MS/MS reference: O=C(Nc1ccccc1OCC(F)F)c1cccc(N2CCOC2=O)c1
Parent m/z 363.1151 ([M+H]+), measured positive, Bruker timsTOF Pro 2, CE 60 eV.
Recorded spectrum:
91.055 / 100 C7H7+
117.058 / 50 C8H7N+
106.066 / 47 C7H8N+
162.055 / 32 C9H8NO2+
134.060 / 23 C8H8NO+
79.055 / 21 C6H7+
77.039 / 20 C6H5+
105.034 / 18 C7H5O+
116.050 / 17 C8H6N+
190.052 / 16
90.034 / 7 C6H4N+
107.013 / 7
